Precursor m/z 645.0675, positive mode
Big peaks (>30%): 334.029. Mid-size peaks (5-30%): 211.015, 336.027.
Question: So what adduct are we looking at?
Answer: [2M+Na]+
Question: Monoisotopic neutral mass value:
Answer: 311.0398
Question: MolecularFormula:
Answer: C12H13N3O3S2
Question: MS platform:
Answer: Bruker timsTOF Pro 2
Question: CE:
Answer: stepped 20/40/60 eV
Question: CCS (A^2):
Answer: 237.8
